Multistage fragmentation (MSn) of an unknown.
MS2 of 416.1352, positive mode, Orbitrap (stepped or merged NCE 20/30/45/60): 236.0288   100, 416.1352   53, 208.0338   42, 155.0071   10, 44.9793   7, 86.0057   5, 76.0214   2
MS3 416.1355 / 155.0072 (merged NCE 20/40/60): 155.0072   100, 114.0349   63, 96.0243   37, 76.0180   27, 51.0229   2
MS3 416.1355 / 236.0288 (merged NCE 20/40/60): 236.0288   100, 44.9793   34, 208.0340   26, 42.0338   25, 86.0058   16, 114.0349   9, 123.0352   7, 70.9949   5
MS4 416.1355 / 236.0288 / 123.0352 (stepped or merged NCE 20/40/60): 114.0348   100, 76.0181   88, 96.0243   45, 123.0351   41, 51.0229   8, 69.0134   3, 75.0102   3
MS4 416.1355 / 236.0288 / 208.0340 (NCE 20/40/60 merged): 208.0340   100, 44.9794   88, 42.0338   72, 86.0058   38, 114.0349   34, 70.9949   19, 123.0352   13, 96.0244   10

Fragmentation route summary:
C20H20F2N5OS+, minus C10H13FN2 gives C10H7FN3OS+, minus CO gives C9H7FN3S+
ADDUCT: [M+H]+
FORMULA: C20H19F2N5OS
SMILES: Cc1nc(Nc2ccc(F)cn2)sc1C(=O)N1CCN(c2ccc(F)cc2)CC1
NAME: 5-FLUORO-N-{5-[4-(4-FLUOROPHENYL)PIPERAZINE-1-CARBONYL]-4-METHYL-1,3-THIAZOL-2-YL}PYRIDIN-2-AMINE
